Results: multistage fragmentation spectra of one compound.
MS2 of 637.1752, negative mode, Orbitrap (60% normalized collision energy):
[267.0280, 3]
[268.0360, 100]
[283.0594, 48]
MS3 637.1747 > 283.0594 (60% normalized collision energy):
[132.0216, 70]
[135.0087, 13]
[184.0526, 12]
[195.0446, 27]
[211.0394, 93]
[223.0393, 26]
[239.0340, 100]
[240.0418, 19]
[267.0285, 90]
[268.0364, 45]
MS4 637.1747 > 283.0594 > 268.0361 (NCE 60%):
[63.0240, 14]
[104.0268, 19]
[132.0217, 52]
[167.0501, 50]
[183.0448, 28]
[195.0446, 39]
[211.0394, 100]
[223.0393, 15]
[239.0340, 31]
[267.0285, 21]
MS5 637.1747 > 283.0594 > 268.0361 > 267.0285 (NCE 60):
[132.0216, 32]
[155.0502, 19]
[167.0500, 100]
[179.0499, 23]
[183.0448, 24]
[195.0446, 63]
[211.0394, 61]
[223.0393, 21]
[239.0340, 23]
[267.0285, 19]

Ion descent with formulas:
C29H33O16- -(C13H22O11)-> C16H11O5- -(CH3)-> C15H8O5- -(H)-> C15H7O5-
1. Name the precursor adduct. [M+HCOO]-
2. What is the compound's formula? C28H32O14
3. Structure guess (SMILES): COc1ccc(-c2coc3cc(OC4OC(COC5OC(C)C(O)C(O)C5O)C(O)C(O)C4O)cc(O)c3c2=O)cc1
